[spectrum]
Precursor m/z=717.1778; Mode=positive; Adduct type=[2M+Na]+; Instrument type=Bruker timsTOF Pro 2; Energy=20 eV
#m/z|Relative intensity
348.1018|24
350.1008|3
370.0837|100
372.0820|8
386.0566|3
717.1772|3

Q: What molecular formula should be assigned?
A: C16H17N3O4S
